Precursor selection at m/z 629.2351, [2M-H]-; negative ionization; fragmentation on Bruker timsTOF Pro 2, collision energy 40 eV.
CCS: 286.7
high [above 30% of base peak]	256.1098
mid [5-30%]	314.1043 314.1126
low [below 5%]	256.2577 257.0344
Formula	C16H17N3O4
Smiles	C(=O)(Nc1ccc(OCC(=O)O)cc1C)c1cnn(C2CC2)c1
Name	2-[4-(1-cyclopropyl-1H-pyrazole-4-amido)-3-methylphenoxy]acetic acid
